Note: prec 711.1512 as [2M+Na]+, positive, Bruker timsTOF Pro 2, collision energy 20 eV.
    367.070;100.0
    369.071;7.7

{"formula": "C15H15F3N2O2S"}
